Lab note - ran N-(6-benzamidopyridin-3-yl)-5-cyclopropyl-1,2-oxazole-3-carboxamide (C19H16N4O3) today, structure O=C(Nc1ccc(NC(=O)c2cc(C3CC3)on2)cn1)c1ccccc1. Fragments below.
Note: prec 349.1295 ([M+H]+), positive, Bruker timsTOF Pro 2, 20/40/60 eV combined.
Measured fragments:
[349.1307, 100%] [C19H17N4O3+] [331.1197, 26%] [C19H15N4O2+] [240.0773, 12%] [C13H10N3O2+] [228.0771, 24%] [C12H10N3O2+] [222.0668, 28%] [C13H8N3O+] [147.0198, 2%] [C7H3N2O2+] [137.0355, 3%] [C6H5N2O2+] [119.0246, 14%] [C6H3N2O+] [105.0339, 66%] [C7H5O+] [91.0294, 3%] [C5H3N2+] [77.0387, 41%] [C6H5+] [69.0336, 3%]
